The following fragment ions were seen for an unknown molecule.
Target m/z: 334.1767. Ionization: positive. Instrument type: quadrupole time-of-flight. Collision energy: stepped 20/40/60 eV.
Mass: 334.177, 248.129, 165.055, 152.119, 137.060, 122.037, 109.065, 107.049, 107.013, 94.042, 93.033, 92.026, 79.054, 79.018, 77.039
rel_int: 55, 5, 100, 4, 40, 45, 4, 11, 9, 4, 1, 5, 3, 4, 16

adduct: [M+H]+
formula: C17H23N3O4
groups: amide; methoxy; urea; benzene ring; piperidine
smiles: COc1cc(OC)cc(C(=O)N2CCCC(N3CCNC3=O)C2)c1
